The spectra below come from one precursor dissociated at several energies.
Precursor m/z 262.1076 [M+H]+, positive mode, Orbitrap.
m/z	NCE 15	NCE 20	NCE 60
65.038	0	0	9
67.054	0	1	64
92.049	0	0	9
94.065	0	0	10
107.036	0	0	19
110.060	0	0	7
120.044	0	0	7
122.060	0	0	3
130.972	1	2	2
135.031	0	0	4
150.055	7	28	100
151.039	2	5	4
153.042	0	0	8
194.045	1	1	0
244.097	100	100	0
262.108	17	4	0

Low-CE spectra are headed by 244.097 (C14H14NO3+); high-CE spectra are headed by 150.055 (C8H8NO2+).
So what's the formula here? C14H15NO4. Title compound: 4-(cyclopent-3-ene-1-amido)-2-methoxybenzoic acid. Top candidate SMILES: COc1cc(NC(=O)C2CC=CC2)ccc1C(=O)O.
